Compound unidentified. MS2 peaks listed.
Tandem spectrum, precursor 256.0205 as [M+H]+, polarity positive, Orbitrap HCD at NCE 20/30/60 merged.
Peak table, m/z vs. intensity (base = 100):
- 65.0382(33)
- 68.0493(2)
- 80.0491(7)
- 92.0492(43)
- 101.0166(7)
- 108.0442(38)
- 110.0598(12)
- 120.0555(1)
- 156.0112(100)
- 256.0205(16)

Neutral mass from [M+H]+: 256.0205 - 1.0073 = 255.0132 Da.
A 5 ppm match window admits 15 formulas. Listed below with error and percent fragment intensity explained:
C8H11ClFNO3S 0.0 ppm, 97%
C9H9N3O2S2 -1.5 ppm, 100%
C6H7F2N3O4S +2.7 ppm, 100%
C11H10ClNO2S +4.5 ppm, 97%
Equal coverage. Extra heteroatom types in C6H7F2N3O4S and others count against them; C9H9N3O2S2 stands (-1.5 ppm, RDBE 7).
Assigned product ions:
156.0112 C6H6NO2S+, loss of C3H4N2S
101.0166 C3H5N2S+, loss of C6H5NO2S
92.0492 C6H6N+, loss of C3H4N2O2S2
Substructure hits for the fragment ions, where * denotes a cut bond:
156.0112 *S(=O)(=O)c1ccc(N)cc1
101.0166 *Nc1nccs1
92.0492 *c1ccc(N)cc1
Class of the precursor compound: Benzenesulfonamides
So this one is sulfathiazole, C9H9N3O2S2, with SMILES O=S(=O)(Nc1nccs1)c1ccc(N)cc1.
Some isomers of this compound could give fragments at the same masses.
